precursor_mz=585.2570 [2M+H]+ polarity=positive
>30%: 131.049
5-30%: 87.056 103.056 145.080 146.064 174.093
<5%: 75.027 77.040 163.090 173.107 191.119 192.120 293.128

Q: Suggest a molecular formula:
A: C15H20N2O2S
Q: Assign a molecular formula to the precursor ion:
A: C30H41N4O4S2+
Q: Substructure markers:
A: 77.040 = phenyl
Q: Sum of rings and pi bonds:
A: 7
Q: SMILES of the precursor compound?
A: c1ccc(C2CC(=O)NCCN2C(=O)C(C)SC)cc1
Q: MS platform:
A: Bruker timsTOF Pro 2
Q: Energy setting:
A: 60 eV
Q: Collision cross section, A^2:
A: 233.9
